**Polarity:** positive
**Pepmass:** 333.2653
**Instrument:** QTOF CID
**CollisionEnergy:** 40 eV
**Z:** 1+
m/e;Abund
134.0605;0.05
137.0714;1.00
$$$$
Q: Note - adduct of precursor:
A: [M+H]+
Q: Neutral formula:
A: C19H32N4O
Q: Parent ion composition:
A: C19H33N4O+
Q: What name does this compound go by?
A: 1-{[1-(1,3,5-trimethyl-1H-pyrazole-4-carbonyl)piperidin-4-yl]methyl}azepane
Q: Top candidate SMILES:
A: Cc1nn(C)c(C)c1C(=O)N1CCC(CN2CCCCCC2)CC1
